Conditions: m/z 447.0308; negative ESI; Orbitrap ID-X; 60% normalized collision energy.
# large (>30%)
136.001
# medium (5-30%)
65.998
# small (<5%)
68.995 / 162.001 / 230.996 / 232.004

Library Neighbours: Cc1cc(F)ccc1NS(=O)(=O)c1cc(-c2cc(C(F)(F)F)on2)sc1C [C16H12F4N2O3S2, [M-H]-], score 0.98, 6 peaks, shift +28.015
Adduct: [M-H]-
Formula: C17H15F3N2O5S2
Precursor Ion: C17H14F3N2O5S2-
Smiles: COc1ccc(NS(=O)(=O)c2cc(-c3cc(C(F)(F)F)on3)sc2C)cc1OC
Name: N-(3,4-dimethoxyphenyl)-2-methyl-5-[5-(trifluoromethyl)-1,2-oxazol-3-yl]thiophene-3-sulfonamide
